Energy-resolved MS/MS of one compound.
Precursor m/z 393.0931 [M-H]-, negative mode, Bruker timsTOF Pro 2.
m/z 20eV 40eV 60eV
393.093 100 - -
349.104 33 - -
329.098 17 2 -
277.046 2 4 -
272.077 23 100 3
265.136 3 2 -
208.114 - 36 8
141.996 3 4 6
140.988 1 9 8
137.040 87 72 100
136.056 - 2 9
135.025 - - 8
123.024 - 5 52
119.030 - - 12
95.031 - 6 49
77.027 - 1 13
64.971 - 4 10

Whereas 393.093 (C18H18FN2O5S-) is the most intense fragment under gentle conditions, 137.040 (C8H6FO-) prevails under harsh ones.
FORMULA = C18H19FN2O5S
SMILES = O1CC(C)(C)N(S(=O)(=O)c2cncc(C(=O)O)c2)CC1c1cccc(F)c1
